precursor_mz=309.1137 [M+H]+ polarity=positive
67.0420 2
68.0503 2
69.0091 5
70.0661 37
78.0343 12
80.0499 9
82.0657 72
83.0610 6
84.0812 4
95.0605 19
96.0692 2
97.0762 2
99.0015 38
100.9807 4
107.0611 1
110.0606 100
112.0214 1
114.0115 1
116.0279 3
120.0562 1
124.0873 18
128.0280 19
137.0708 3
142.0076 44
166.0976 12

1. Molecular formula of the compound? C12H16N6O2S
2. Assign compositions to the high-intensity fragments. 142.0076 C4H4N3OS+; 128.0280 C4H6N3S+; 124.0873 C6H10N3+; 110.0606 C6H8NO+; 99.0015 C3H3N2S+; 95.0605 C5H7N2+; 82.0657 C5H8N+; 70.0661 C4H8N+
3. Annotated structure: Cc1nc(C2CCCN2CC(=O)Nc2nnc(C)s2)no1
4. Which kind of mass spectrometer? Bruker timsTOF Pro 2
5. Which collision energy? 60 eV
6. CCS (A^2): 169.7
